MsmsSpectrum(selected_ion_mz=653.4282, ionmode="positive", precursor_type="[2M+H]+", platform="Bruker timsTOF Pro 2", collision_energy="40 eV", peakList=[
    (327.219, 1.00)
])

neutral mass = 326.2107
formula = C19H26N4O
rdbe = 9
